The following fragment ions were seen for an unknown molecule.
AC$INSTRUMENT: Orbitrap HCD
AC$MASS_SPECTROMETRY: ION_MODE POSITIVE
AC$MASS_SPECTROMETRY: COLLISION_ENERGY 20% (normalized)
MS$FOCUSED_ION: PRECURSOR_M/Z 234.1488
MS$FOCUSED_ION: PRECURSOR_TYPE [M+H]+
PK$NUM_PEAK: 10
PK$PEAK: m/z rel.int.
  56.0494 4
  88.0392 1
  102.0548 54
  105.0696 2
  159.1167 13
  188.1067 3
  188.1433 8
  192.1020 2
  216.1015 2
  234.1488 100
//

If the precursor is [M+H]+, then M = 234.1488 - 1.0073 = 233.1415 Da.
Note: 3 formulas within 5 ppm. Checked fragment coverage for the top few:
C14H19NO2 -0.2 ppm, 97%
C7H19N7S -3.2 ppm, 7%
C9H20ClN5 +3.4 ppm, 5%
Fragment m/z 102.0548 (C4H8NO2+) is derivable from C14H19NO2 only; C7H19N7S lacks the atoms for it.
The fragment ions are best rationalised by C14H19NO2 (delta -0.2 ppm, RDBE 6).
Peak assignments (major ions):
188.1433 C13H18N+, loss of formic acid (or H2O + CO) (CH2O2)
159.1167 C12H15+, loss of glycine (C2H5NO2)
102.0548 C4H8NO2+, loss of C10H12
56.0494 C3H6N+, loss of C11H14O2
Our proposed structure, Cc1ccccc1C1CC(C)N(CC(=O)O)C1, matches the formula C14H19NO2.
